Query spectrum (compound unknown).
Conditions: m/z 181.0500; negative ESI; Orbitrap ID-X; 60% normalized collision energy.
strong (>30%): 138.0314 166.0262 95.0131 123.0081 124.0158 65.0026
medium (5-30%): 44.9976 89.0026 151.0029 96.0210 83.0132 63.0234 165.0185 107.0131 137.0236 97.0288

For [M-H]- the neutral molecule weighs 181.0500 + 1.0073 = 182.0573.
Q: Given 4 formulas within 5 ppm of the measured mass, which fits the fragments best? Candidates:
C4H11ClN4O2 +1.2 ppm, 5%
C7H12F2OS -2.3 ppm, 59%
C9H10O4 -3.5 ppm, 100%
C10H11FS +4.0 ppm, 3%
With C9H10O4, the peak at m/z 95.0131 becomes C5H3O2-; with C7H12F2OS it stays unassigned.
Formula C9H10O4 matches the most product ion signal (-3.5 ppm, 5 rings plus double bonds).
Which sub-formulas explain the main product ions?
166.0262 C8H6O4-, loss of a methyl radical (CH3)
151.0029 C7H3O4-, loss of C2H6
138.0314 C7H6O3-, loss of C2H3O
124.0158 C6H4O3-, loss of C3H5O
123.0081 C6H3O3-, loss of C3H6O
95.0131 C5H3O2-, loss of C4H6O2
89.0026 C6HO-, loss of C3H8O3
Final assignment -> 1-(2,4-Dihydroxy-6-methoxyphenyl)ethan-1-one, C9H10O4, COc1cc(O)cc(O)c1C(C)=O
Reported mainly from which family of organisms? Asteraceae
